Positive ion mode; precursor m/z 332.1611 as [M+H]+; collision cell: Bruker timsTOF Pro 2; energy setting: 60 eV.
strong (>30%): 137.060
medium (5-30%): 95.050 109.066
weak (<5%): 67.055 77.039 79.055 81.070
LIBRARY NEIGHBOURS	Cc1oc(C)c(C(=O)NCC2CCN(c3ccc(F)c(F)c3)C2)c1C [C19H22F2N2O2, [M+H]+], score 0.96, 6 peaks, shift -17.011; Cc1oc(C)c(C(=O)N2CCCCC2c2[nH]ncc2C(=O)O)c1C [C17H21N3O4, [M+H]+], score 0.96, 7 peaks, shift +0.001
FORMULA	C17H21N3O4
RDBE	9
GROUPS	carboxylic acid, amide, piperidine, furan, pyrazole
SMILES	Cc1oc(C)c(C(=O)N2CCC(n3cc(C(=O)O)cn3)CC2)c1C
